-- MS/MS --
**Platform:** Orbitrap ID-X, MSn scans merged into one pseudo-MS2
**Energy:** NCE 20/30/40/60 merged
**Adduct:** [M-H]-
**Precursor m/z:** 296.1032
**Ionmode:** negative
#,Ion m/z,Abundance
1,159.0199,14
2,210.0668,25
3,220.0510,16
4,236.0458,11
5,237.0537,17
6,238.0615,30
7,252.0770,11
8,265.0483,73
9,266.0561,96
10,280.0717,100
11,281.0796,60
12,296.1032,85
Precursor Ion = C16H14N3O3-
Fragments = 281.0796 C15H11N3O3-, 280.0717 C15H10N3O3-, 266.0561 C14H8N3O3-, 265.0483 C14H7N3O3-, 252.0770 C14H10N3O2-, 238.0615 C13H8N3O2-, 236.0458 C13H6N3O2-, 220.0510 C13H6N3O-
Formula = C16H15N3O3
Rdbe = 11
Class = Diazanaphthalenes / Benzodiazines
Groups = phenol, methoxy, aniline nitrogen, benzene ring, pyrimidine
Smiles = COc1cc2ncnc(Nc3cccc(O)c3)c2cc1OC
Name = whi-p180
